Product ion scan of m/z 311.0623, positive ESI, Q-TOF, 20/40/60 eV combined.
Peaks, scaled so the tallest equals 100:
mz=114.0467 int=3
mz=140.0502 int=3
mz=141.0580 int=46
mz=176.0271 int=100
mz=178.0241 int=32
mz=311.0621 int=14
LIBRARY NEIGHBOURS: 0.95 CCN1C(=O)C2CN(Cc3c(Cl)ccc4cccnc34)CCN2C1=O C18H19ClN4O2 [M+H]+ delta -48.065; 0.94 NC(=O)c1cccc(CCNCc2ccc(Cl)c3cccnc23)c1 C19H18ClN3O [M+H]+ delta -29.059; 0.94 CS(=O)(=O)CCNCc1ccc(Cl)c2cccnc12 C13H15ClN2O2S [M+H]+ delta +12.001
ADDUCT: [M+H]+
CANDIDATE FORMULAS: C7H6F4N8O2 (+0.1 ppm), C14H15ClN2O2S (+2.4 ppm), C13H15N2O3PS (+3.0 ppm), C16H16Cl2O2 (+7.4 ppm); 83 CHNOPSFCl formulas within 10 ppm
FORMULA: C14H15ClN2O2S
FRAGMENTS: 176.0271 C10H7ClN+; 141.0580 C10H7N+; 140.0502 C10H6N+
RDBE: 8
SMILES: O=S1(=O)CCC(NCc2ccc(Cl)c3cccnc23)C1
